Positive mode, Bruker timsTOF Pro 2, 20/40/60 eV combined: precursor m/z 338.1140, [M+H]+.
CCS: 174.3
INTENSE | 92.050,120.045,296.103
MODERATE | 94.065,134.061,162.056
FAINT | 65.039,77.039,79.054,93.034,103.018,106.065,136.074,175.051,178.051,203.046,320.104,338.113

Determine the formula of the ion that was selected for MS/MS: C18H16N3O4+. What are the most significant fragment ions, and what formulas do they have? 296.103 C16H14N3O3+, 120.045 C7H6NO+, 92.050 C6H6N+. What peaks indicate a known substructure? 77.039 = phenyl. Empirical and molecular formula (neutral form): C18H15N3O4. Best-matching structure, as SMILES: CC(=O)Nc1cccc(C(=O)Nc2ccc3c(c2)C(=O)N(C)C3=O)c1. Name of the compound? 3-acetamido-N-(2-methyl-1,3-dioxo-2,3-dihydro-1H-isoindol-5-yl)benzamide.
